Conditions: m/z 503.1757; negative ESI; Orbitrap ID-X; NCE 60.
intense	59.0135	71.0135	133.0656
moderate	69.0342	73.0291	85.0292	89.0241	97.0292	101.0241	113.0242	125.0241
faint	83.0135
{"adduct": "[M+HCOO]-", "formula": "C21H30O11", "smiles": "C1(O)C(CO)OC(OCC2OC(Oc3ccc(CC=C)cc3)C(O)C(O)C2O)C(O)C1O"}
